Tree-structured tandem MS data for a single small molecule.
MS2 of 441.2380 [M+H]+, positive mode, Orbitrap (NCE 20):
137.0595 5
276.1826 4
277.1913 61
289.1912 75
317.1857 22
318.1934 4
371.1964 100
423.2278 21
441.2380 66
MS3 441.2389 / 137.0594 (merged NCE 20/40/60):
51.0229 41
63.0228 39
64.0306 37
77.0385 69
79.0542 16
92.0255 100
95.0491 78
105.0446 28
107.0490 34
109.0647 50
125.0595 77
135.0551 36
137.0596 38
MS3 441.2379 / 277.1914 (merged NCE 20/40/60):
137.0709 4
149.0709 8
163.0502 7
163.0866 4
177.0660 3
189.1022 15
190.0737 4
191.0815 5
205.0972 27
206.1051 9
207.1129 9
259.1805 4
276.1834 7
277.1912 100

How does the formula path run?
C25H33N2O5+, minus C17H24N2O3 gives C8H9O2+
C25H33N2O5+, minus C9H8O3 gives C16H25N2O2+
Molecular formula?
C25H32N2O5
Please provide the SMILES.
c1cc(NC(=O)COc2cccc(OC)c2)cc2c1OCC(C)(C)C(=O)N2CCC(C)C
